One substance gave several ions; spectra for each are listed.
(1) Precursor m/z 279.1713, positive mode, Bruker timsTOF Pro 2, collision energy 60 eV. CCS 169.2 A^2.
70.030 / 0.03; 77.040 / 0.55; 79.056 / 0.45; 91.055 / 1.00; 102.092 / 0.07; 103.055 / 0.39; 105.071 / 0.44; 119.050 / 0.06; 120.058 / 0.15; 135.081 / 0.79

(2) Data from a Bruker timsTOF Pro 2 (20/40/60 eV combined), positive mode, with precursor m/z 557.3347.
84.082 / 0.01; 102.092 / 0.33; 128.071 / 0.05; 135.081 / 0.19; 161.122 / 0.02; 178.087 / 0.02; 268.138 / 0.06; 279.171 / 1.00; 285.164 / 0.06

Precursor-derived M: 278.1640 from 279.1713 as [M+H]+, 278.1637 from 557.3347 as [2M+H]+.
{"formula": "C15H22N2O3", "fragments": "from the [2M+H]+ precursor, 279.171 C15H23N2O3+, 135.081 C9H11O+, 128.071 C6H10NO2+, 102.092 C5H12NO+", "smiles": "COc1cc(C)cc(CNC(=O)N2CCOCC2C)c1", "name": "N-[(3-methoxy-5-methylphenyl)methyl]-3-methylmorpholine-4-carboxamide"}
